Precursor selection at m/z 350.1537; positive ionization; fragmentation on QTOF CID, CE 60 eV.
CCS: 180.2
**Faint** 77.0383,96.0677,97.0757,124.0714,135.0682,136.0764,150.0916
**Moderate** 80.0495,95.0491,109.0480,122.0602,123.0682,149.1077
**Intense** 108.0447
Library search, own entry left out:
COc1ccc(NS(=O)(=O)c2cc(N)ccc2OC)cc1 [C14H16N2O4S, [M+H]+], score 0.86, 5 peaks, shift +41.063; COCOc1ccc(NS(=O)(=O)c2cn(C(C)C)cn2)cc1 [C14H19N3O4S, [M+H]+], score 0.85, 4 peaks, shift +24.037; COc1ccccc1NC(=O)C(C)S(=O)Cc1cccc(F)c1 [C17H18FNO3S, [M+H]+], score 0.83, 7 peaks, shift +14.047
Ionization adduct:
[M+H]+
Formulas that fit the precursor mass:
C17H23N3O3S (+1.2 ppm), C14H22ClF2N5O (-4.8 ppm), C9H19F4N7O3 (-6.1 ppm), C17H26ClF2NS (+6.2 ppm); 61 CHNOPSFCl formulas within 10 ppm
Best-fit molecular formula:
C17H23N3O3S
Assign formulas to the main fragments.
123.0682 C7H9NO+, 122.0602 C7H8NO+, 80.0495 C5H6N+
Compound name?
N-(1-cyclopropylethyl)-N-(4-methoxyphenyl)-1,2-dimethyl-1H-imidazole-4-sulfonamide
Can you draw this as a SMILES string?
c1cc(N(C(C)C2CC2)S(=O)(=O)c2cn(C)c(C)n2)ccc1OC
